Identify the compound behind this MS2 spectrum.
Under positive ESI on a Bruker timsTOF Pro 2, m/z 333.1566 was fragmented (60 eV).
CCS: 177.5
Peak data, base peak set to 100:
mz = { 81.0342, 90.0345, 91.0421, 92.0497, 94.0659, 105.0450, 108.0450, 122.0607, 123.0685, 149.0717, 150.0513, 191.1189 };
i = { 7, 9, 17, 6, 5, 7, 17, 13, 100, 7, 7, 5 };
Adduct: [M+H]+
Formula: C16H20N4O4
Smiles: COc1cc(C(=O)N2CCOC(C)C2c2nc(C)no2)cc(C)n1
Name: (2R,3S)-4-(2-methoxy-6-methylpyridine-4-carbonyl)-2-methyl-3-(3-methyl-1,2,4-oxadiazol-5-yl)morpholine
